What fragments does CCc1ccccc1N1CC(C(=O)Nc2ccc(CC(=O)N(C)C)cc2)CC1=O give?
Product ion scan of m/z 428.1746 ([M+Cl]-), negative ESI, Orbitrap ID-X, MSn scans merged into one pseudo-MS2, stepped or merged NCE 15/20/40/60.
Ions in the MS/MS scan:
53.003 35 C3HO-
159.069 200
174.093 65 C11H12NO-
177.103 154 C10H13N2O-
231.114 624 C13H15N2O2-
259.109 615 C14H15N2O3-
392.198 999 C23H26N3O3-
428.175 134
